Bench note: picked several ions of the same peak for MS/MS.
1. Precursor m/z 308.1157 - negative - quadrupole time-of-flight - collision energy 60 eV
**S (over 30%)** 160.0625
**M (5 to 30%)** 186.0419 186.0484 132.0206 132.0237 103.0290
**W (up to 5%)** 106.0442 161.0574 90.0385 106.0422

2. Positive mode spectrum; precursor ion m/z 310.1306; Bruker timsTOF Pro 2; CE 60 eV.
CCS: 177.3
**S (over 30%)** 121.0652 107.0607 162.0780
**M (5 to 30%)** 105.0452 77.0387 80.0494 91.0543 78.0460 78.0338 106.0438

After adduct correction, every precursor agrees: 309.1230 from 308.1157 as [M-H]-; 309.1233 from 310.1306 as [M+H]+.
Molecular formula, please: C16H15N5O2. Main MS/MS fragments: from the [M+H]+ precursor, 162.0780 C7H8N5+, 121.0652 C8H9O+, 91.0543 C7H7+, 80.0494 C5H6N+, 77.0387 C6H5+. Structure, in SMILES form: COc1ccc(CC(=O)Nc2nnc(-c3ccccn3)[nH]2)cc1.
